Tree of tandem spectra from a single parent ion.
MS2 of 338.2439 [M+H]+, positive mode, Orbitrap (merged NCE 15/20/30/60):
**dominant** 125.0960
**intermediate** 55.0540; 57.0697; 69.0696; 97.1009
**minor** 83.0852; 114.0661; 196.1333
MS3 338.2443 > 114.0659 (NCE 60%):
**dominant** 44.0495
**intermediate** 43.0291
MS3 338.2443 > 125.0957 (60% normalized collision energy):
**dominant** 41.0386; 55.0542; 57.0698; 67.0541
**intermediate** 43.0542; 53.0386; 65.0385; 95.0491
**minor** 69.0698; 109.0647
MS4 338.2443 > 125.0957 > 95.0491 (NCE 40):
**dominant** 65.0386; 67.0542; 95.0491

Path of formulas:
C18H32N3O3+ -(C14H24O2)-> C4H8N3O+
C18H32N3O3+ -(C10H19N3O2)-> C8H13O+ -(C2H6)-> C6H7O+
Formula	C18H31N3O3
Smiles	o1nc(C(C)OCC(C)C)nc1CN(C)C(=O)C1C(C)(C)C1(C)C
